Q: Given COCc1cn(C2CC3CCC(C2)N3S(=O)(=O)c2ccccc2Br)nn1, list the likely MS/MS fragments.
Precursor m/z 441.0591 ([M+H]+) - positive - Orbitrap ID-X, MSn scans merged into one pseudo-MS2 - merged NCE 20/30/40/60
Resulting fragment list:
- ABUNDANT, > 30 %: 327.9999 [C13H15BrNO2S+]; 182.9552; 381.0263
- LESS ABUNDANT, 5–30 %: 218.9111 [C6H4BrO2S+]; 93.0697 [C7H9+]; 94.0412; 353.0312; 67.0541 [C5H7+]; 247.9375 [C7H7BrNO2S+]; 91.0541 [C7H7+]; 108.0806 [C7H10N+]; 441.0584 [C17H22BrN4O3S+]
